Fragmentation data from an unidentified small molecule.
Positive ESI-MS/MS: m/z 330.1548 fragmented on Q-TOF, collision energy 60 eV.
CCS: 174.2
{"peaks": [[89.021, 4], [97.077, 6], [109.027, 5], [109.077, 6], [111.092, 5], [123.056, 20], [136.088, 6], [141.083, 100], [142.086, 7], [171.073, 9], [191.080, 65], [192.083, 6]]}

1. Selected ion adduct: [M+H]+
2. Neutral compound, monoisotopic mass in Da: 329.1463
3. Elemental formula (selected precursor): C14H19F3N5O+
4. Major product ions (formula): 191.080 C8H10F3N2+, 171.073 C8H9F2N2+, 123.056 C6H7N2O+, 111.092 C6H11N2+, 97.077 C5H9N2+
5. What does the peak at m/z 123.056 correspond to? C6H7N2O+
6. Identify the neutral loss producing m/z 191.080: C6H9N3O
7. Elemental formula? C14H18F3N5O
8. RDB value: 7
9. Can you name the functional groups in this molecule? amide; pyrazole; trifluoromethyl
10. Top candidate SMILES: Cc1cnn(C)c1C(=O)NC(c1c(C)nn(C)c1C)C(F)(F)F
